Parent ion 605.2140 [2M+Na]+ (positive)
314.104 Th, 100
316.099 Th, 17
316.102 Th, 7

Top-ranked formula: C15H18ClN3O. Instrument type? Bruker timsTOF Pro 2. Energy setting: 40 eV.
